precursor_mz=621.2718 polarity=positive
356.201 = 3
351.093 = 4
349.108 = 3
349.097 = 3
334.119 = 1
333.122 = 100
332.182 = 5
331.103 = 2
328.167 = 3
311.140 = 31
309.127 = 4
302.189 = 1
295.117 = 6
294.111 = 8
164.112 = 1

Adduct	[2M+H]+
Neutral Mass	310.1317
Formula	C18H18N2O3
Fragments	311.140 C18H19N2O3+, 294.111 C18H16NO3+
Rdbe	11
Groups	amide; benzene ring
Smiles	C(N)(=O)c1cccc(NC(=O)c2cccc3c2OC(C)C3C)c1
Instrument	Bruker timsTOF Pro 2
Collision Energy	20/40/60 eV combined
Ccs	247.3
